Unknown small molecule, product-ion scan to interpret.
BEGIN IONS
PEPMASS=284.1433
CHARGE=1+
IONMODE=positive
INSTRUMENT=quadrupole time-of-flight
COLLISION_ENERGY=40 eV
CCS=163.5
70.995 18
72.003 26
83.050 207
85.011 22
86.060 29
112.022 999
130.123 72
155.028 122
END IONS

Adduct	[M+H]+
Formula	C13H21N3O2S
Smiles	CCN(CC1CCOC1)C(=O)NCc1nc(C)cs1
